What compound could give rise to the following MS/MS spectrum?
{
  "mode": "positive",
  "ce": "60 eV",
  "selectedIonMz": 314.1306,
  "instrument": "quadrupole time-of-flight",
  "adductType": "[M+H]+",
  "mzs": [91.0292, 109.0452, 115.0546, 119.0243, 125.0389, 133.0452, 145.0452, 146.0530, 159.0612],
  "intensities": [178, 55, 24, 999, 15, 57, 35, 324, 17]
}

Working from [M+H]+: M = 314.1306 - 1.0073 = 313.1233 Da.
There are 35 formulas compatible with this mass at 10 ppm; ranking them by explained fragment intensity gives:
C17H16FN3O2 +2.1 ppm, 100%
C10H13F2N9O +7.1 ppm, 100%
C14H17F2N3O3 -1.5 ppm, 99%
C14H20FN3O2S -8.6 ppm, 99%
C20H15N3O +5.8 ppm, 71%
C17H16FN3O2 and C10H13F2N9O tie on the fragments. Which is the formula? C17H16FN3O2 (+2.1 ppm, RDBE 11).
Product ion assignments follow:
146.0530 C10H7F+, loss of C7H10N3O2
145.0452 C10H6F+, loss of C7H11N3O2
133.0452 C9H6F+, loss of C8H11N3O2
119.0243 C6H3N2O+, loss of C11H14FNO
109.0452 C7H6F+, loss of C10H11N3O2; fluorobenzyl
91.0292 C5H3N2+, loss of C12H14FNO2
Solution: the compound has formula C17H16FN3O2 and SMILES c1cc(C2OCCC2CNC(=O)c2c[nH]c(C#N)c2)ccc1F.
